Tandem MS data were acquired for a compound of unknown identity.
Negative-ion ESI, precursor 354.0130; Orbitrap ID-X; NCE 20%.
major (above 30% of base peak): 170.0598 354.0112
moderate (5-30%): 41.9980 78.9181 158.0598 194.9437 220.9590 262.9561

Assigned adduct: [M-H]-. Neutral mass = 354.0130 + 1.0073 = 355.0203 Da.
The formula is C18H14BrNO2 (-1.4 ppm, RDBE 12).
Main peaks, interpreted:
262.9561 C11H6BrNO2-, loss of C7H7
220.9590 C10H6BrO-, loss of C8H7NO
194.9437 C8H4BrO-, loss of C10H9NO
170.0598 C11H8NO-, loss of C7H5BrO
158.0598 C10H8NO-, loss of C8H5BrO
78.9181 Br-, loss of C18H13NO2; bromide
41.9980 CNO-, loss of C17H13BrO; cyanate
The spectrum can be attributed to N-benzyl-7-bromo-1-benzoxepine-4-carboxamide, C18H14BrNO2, O=C(NCc1ccccc1)C1=Cc2cc(Br)ccc2OC=C1.
